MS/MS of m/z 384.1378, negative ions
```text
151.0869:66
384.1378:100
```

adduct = [M-H]-
candidate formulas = C23H19F4N (-0.7 ppm), C12H19N9O6 (-2.0 ppm), C20H26ClF2NS (+2.1 ppm), C20H23N3O3S (-2.4 ppm), C12H25ClFN7O2S (-3.2 ppm); 57 CHNOPSFCl formulas within 5 ppm
formula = C20H23N3O3S
groups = amide, lactam, benzene ring, thiazole
smiles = CC1Oc2ccc(-c3csc(NC(=O)C4CCCCC4)n3)cc2N(C)C1=O
instrument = Orbitrap ID-X
collision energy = stepped or merged NCE 20/60
